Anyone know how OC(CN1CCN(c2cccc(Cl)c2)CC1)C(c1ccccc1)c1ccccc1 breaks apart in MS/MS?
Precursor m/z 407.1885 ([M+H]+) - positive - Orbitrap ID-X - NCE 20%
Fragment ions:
#m/e,I(rel)
70.0651,0.02
167.0856,0.16
209.0842,0.35
407.1888,1.00
